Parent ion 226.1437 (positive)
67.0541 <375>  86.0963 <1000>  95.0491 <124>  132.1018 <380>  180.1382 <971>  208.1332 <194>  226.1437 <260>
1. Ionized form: [M+H]+
2. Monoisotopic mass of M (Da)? 225.1365
3. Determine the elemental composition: C12H19NO3
4. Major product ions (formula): 180.1382 C11H18NO+; 132.1018 C6H14NO2+; 86.0963 C5H12N+
5. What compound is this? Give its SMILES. CC(C)(C)C(NC(=O)C1CC=CC1)C(=O)O
6. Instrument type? Orbitrap ID-X
7. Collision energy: NCE 15%
